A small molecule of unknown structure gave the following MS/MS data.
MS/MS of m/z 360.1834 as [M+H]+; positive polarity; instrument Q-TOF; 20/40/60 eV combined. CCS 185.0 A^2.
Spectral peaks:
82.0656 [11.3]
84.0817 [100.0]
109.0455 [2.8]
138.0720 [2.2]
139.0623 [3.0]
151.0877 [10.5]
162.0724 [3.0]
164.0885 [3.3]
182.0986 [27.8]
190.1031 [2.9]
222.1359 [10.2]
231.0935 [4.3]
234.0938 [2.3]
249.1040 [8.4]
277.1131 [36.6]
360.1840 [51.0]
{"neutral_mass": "359.1758", "precursor_ion": "C18H23FN5O2+", "fragments": "182.0986 C10H13FNO+; 164.0885 C10H11FN+; 84.0817 C5H10N+; 82.0656 C5H8N+", "diagnostic_ions": "109.0455 = fluorobenzyl; 84.0817 = tetrahydropyridinium (piperidine type)", "formula": "C18H22FN5O2", "rdbe": "10", "groups": "amide, secondary amine, benzene ring, piperidine, morpholine, aryl fluoride", "smiles": "O=C(c1cn(C2CCNCC2)nn1)N1CCOC(c2ccccc2F)C1"}
